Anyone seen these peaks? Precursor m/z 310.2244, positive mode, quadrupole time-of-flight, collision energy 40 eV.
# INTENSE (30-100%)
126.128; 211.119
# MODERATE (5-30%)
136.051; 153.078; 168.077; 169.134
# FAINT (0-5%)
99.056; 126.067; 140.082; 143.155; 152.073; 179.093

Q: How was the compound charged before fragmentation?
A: [M+H]+
Q: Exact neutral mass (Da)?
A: 309.2165
Q: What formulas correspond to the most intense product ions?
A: 211.119 C9H15N4O2+; 169.134 C9H17N2O+; 168.077 C7H10N3O2+; 153.078 C6H9N4O+; 126.128 C8H16N+
Q: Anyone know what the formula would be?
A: C15H27N5O2
Q: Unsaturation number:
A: 5
Q: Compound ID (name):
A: 3-[1-(2-methoxyethyl)-1H-pyrazol-4-yl]-1-[2-(4-methylpiperidin-1-yl)ethyl]urea
Q: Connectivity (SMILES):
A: COCCn1cc(NC(=O)NCCN2CCC(C)CC2)cn1
